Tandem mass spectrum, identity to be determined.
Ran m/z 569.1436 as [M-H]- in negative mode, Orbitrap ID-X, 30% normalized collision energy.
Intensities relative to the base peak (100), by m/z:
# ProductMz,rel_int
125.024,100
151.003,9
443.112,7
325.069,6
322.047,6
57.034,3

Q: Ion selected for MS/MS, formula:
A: C32H25O10-
Q: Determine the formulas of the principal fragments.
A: 443.112 C26H19O7-, 151.003 C7H3O4-, 125.024 C6H5O3-
Q: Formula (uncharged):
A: C32H26O10
Q: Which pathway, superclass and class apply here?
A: Shikimates and Phenylpropanoids; Flavonoids
Q: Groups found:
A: ketone; phenol; methoxy; benzene ring
Q: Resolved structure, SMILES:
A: COc1ccc(C2Oc3cc(O)cc(O)c3C(=O)C2C2C(=O)c3c(O)cc(O)cc3OC2c2ccc(OC)cc2)cc1
Q: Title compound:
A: (-)-CHAMAEJASMENIN B
